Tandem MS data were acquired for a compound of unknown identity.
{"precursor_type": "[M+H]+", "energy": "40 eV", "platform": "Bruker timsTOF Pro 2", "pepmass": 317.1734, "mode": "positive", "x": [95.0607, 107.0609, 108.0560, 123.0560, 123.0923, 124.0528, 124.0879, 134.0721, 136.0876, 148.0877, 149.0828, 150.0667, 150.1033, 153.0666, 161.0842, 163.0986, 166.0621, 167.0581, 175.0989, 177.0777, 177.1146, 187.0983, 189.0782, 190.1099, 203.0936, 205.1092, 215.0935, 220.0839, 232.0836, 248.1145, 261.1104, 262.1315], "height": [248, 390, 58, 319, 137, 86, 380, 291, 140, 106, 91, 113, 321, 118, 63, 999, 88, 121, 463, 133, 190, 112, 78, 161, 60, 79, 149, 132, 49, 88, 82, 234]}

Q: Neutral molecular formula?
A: C15H20N6O2
Q: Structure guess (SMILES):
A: CCn1c(=O)c2c(nc(-n3nc(C)cc3C)n2CC)n(C)c1=O
